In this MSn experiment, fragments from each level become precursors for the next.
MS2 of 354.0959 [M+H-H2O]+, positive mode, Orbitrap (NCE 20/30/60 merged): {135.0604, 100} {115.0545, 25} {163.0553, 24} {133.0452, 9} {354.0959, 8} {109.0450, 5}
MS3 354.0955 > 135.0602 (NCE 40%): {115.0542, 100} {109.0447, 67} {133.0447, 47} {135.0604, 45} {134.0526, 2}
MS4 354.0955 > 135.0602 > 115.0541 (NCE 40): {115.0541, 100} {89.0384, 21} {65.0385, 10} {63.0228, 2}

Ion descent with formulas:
C20H17FNO2S+ -(C11H9NO2S)-> C9H8F+ -(FH)-> C9H7+
State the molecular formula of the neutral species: C20H18FNO3S. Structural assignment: O=C(NCC(O)c1ccc(-c2ccco2)s1)C1(c2ccc(F)cc2)CC1.
